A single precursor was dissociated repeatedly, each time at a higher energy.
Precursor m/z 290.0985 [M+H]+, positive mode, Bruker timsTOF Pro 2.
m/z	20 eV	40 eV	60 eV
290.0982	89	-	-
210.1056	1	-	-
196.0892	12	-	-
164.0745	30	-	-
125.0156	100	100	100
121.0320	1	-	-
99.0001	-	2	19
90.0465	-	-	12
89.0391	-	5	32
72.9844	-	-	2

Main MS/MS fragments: 196.0892 C11H15ClN+; 164.0745 C6H14NO2S+; 125.0156 C7H6Cl+; 90.0465 C7H6+; 89.0391 C7H5+
Which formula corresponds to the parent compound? C13H20ClNO2S
Report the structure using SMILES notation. CCN(Cc1ccccc1Cl)C(C)CS(C)(=O)=O
